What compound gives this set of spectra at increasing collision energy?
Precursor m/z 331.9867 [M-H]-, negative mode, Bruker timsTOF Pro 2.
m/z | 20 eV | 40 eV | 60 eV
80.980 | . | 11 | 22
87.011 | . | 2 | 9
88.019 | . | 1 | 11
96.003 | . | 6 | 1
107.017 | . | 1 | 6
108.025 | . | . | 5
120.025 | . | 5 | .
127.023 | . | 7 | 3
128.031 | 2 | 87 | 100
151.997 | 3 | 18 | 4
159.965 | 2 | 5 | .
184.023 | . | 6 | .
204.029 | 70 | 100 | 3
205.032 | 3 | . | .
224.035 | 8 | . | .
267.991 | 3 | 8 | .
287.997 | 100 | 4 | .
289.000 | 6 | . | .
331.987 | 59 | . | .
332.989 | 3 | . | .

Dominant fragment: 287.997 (C11H8F2NO2S2-) at low energy, 128.031 (C6H4F2N-) at high energy.
Fragments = 287.997 C11H8F2NO2S2-, 128.031 C6H4F2N-, 88.019 C6H2N-, 80.980 C4HS-
Formula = C12H9F2NO4S2
Smiles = C(=O)(O)c1sc(S(=O)(=O)Nc2c(F)cccc2F)cc1C
